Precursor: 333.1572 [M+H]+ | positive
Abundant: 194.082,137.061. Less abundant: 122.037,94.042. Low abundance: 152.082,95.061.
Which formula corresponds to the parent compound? C16H20N4O4
Rings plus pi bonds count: 9
Structure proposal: COc1cc(CNC(=O)Cn2cc(C)cn2)ccc1OCC(N)=O
Instrument: Bruker timsTOF Pro 2
Which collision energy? 20/40/60 eV combined
Collision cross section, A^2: 174.5
